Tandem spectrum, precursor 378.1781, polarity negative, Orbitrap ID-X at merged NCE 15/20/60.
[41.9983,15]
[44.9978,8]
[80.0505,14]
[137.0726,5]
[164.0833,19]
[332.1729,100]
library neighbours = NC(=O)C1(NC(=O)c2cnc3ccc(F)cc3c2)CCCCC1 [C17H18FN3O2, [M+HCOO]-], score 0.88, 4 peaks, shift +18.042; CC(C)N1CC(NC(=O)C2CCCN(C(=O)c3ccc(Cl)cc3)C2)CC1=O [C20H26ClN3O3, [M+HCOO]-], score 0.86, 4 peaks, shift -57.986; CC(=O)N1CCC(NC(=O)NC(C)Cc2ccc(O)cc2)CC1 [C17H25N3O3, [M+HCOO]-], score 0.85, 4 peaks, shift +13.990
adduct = [M+HCOO]-
formula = C16H23N5O3
diagnostic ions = 41.9983 = cyanate
rdbe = 8
smiles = CC1=NNC(=O)C1CCNC(=O)c1nn(C)c2c1CC(C)OC2C
